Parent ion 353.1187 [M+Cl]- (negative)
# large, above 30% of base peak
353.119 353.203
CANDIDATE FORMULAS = C16H19FN4O2 (+0.3 ppm), C8H21ClF2N8O (-0.6 ppm), C10H25Cl2FN6 (-2.8 ppm), C11H20ClFN8 (+3.0 ppm); 18 CHNOPSFCl formulas within 5 ppm
FORMULA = C16H19FN4O2
INSTRUMENT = Orbitrap ID-X
COLLISION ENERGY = merged NCE 15/20/60
